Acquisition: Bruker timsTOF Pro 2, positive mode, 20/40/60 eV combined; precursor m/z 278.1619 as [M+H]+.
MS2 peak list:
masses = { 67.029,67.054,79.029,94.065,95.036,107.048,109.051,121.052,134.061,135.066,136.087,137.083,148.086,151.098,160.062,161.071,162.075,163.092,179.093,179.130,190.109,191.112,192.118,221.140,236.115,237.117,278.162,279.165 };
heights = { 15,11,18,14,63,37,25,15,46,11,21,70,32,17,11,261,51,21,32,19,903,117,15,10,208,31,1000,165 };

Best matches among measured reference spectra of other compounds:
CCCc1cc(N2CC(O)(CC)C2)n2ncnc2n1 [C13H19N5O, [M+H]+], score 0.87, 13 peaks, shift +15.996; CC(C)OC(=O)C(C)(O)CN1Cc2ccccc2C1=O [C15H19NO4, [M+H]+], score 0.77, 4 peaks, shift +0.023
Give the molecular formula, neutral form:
C13H19N5O2
What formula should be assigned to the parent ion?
C13H20N5O2+
Which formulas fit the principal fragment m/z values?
236.115 C10H14N5O2+, 190.109 C9H12N5+
NEUTRAL_LOSSES:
C3H6 (propene) to 236.115
Which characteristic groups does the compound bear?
carboxylic acid; pyrimidine
Structure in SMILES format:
CCCc1cc(N(CCC)CC(=O)O)n2ncnc2n1
